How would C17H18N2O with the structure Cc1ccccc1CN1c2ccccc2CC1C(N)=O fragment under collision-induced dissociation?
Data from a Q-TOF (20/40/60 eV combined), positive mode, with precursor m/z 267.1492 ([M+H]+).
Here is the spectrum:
```text
77.039:11 C6H5+
79.055:8 C6H7+
103.055:9 C8H7+
105.070:100 C8H9+
118.066:5 C8H8N+
222.128:23 C16H16N+
267.150:4 C17H19N2O+
```
